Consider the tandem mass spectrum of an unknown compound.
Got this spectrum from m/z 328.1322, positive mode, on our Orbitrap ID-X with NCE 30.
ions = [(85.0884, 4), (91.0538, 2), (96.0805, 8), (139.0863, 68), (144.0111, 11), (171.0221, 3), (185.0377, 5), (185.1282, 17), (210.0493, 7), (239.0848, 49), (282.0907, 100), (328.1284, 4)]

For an [M+H]+ ion, the uncharged species has mass 328.1322 - 1.0073 = 327.1249 Da.
Within 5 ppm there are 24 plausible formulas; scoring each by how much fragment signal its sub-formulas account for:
C14H21N3O4S -1.1 ppm, 97%
C9H22ClN7O2S +1.5 ppm, 96%
C12H15F2N7O2 -1.9 ppm, 91%
Candidate C14H21N3O4S preferred (-1.1 ppm, RDBE 6); candidates such as C9H22ClN7O2S achieve the same coverage only with more heteroatom kinds.
Top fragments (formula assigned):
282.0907 C12H16N3O3S+, loss of ethanol (C2H6O)
239.0848 C11H15N2O2S+, loss of C3H7NO2
185.1282 C9H17N2O2+, loss of C5H5NO2S
185.0377 C7H9N2O2S+, loss of C7H13NO2
171.0221 C6H7N2O2S+, loss of C8H15NO2
144.0111 C5H6NO2S+, loss of C9H16N2O2
139.0863 C7H11N2O+, loss of C7H11NO3S
96.0805 C6H10N+, loss of C8H12N2O4S
85.0884 C5H11N+, loss of C9H11N2O4S
Structural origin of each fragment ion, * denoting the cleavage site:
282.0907 *C(=O)NCC1CCN(S(=O)(=O)c2cccnc2)CC1
239.0848 *CC1CCN(S(=O)(=O)c2cccnc2)CC1
185.1282 *N1CCC(CNC(=O)OCC)CC1
144.0111 *S(=O)(=O)c1cccnc1
The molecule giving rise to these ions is CCOC(=O)NCC1CCN(S(=O)(=O)c2cccnc2)CC1 (C14H21N3O4S).
